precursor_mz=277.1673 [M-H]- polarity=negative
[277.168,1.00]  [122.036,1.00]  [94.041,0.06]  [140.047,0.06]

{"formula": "C14H22N4O2", "name": "1-[(4aR,7aR)-2,2-dimethyl-octahydrocyclopenta[b][1,4]oxazin-4-yl]-3-(4H-1,2,4-triazol-3-yl)propan-1-one", "smiles": "CC1(C)CN(C(=O)CCc2nnc[nH]2)C2CCCC2O1", "instrument": "Bruker timsTOF Pro 2", "collision_energy": "20 eV", "ccs": "165.9"}
